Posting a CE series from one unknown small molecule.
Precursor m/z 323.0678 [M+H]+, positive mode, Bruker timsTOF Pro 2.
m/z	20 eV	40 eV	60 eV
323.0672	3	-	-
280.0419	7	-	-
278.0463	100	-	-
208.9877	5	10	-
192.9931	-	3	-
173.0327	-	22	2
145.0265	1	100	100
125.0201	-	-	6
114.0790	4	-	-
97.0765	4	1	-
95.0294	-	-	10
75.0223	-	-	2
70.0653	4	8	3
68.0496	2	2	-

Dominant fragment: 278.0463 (C11H11F3NO2S+) at low energy, 145.0265 (C7H4F3+) at high energy.
Question: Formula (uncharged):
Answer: C12H13F3N2O3S
Question: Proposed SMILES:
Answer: O=S(=O)(c1cccc(C(F)(F)F)c1)N(CC=C)CC(N)=O
